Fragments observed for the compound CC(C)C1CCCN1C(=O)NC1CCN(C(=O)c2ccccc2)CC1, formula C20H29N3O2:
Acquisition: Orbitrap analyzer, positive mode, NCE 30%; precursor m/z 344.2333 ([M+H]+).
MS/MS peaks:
       m/z         RA Annotation
  140.1069       1000   C8H14NO+
  114.1276        273    C7H16N+
   84.0806        197    C5H10N+
  231.1130        153 C13H15N2O2+
  105.0334        148     C7H5O+
  187.1230        100  C12H15N2+
   98.0963         76    C6H12N+
   97.1011         72     C7H13+
